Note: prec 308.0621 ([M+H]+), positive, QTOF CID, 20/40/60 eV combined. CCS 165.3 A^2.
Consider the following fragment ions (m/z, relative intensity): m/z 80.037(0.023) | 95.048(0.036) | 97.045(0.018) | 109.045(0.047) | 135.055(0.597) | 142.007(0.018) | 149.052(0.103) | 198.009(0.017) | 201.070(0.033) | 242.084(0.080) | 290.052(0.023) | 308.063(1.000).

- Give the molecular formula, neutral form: C12H10FN5O2S
- Give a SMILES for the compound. O=S(=O)(Nc1nc2ncccn2n1)c1ccc(C)c(F)c1
- Identify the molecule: 3-fluoro-4-methyl-N-{[1,2,4]triazolo[1,5-a]pyrimidin-2-yl}benzene-1-sulfonamide
